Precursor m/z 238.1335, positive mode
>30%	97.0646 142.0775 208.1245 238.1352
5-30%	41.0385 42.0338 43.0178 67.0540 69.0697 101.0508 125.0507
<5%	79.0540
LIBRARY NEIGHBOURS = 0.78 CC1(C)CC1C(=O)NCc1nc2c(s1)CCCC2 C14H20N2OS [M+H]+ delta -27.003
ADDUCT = [M+H-2H2O]+
NEUTRAL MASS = 273.1477
FORMULA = C15H19N3O2
FRAGMENTS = 79.0540 C6H7+, 42.0338 C2H4N+, 41.0385 C3H5+
SMILES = COCC(C)C(=O)NCc1ccccc1-n1ccnc1
INSTRUMENT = Orbitrap ID-X, MSn scans merged into one pseudo-MS2
COLLISION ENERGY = NCE 20/30/40/60 merged
